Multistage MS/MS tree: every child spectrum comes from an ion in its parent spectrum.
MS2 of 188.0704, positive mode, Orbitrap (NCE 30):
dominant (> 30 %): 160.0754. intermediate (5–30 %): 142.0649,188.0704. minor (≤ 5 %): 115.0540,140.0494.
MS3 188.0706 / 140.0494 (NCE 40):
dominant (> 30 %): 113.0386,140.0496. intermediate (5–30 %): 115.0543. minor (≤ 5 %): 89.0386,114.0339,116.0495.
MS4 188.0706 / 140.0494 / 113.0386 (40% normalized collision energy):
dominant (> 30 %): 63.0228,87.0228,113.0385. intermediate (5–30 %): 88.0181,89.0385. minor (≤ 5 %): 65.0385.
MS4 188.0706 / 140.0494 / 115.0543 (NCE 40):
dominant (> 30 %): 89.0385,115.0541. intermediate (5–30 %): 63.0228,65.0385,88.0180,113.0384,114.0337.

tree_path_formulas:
C11H10NO2+, minus CH4O2 gives C10H6N+, minus CHN gives C9H5+
Question: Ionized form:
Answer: [M+H]+
Question: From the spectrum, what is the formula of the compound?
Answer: C11H9NO2
Question: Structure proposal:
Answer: Cc1cc(C(=O)O)nc2ccccc12
